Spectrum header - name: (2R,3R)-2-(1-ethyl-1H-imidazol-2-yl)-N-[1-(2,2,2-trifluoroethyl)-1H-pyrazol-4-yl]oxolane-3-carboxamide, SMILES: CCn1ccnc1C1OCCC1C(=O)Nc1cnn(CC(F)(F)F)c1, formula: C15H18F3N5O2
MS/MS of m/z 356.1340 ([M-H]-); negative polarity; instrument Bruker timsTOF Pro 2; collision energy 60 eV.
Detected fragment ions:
Dominant [>30%] at m/z 107.061 108.020.
Intermediate [5-30%] at m/z 67.019 81.033 97.021 109.041 119.060 163.050.
